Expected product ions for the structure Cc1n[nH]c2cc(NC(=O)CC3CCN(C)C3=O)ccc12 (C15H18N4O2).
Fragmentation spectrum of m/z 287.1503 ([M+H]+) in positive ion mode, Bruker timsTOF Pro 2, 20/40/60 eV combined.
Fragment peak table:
84.081 5 C5H10N+
94.066 3 C6H8N+
96.045 3 C5H6NO+
112.077 13 C6H10NO+
122.061 4 C7H8NO+
140.072 100 C7H10NO2+
148.088 10 C8H10N3+
269.140 6 C15H17N4O+
287.151 6 C15H19N4O2+
Ion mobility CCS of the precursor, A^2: 172.7
